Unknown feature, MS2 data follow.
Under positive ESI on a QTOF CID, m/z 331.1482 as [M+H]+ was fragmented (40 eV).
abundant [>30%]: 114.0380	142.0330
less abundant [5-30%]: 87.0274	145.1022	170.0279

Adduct [M+H]+ -> M = 331.1482 - 1.0073 = 330.1409 Da
Taking C18H22N2O2S from the 59 candidates at 10 ppm (+2.2 ppm error, RDBE 9).
Given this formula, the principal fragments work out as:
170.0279 C7H8NO2S+, loss of C11H15N
145.1022 C11H13+, loss of C7H10N2O2S
142.0330 C6H8NOS+, loss of C12H15NO
114.0380 C5H8NS+, loss of C13H15NO2
Putative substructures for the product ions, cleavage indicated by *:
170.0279 *C(=O)Cn1c(C)c(C)sc1=O
145.1022 *CCCC(*)c1ccccc1C
142.0330 *Cn1c(C)c(C)sc1=O
Name: 4,5-dimethyl-3-{2-[2-(2-methylphenyl)pyrrolidin-1-yl]-2-oxoethyl}-2,3-dihydro-1,3-thiazol-2-one; Formula: C18H22N2O2S; SMILES: c1(=O)sc(C)c(C)n1CC(=O)N1CCCC1c1ccccc1C
